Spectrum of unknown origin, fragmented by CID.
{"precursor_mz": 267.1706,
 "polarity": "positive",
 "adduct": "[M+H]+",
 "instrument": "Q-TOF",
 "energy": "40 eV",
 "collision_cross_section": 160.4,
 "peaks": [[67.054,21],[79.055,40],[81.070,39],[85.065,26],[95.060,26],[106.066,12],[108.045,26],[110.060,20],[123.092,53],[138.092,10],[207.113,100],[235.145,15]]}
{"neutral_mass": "266.1630", "precursor_ion": "C14H23N2O3+", "fragments": "207.113 C11H15N2O2+; 123.092 C7H11N2+; 95.060 C5H7N2+; 81.070 C6H9+; 79.055 C6H7+", "formula": "C14H22N2O3", "rdbe": "5", "groups": "methoxy", "smiles": "COCCC1(c2noc(C3CCOCC3)n2)CCC1"}
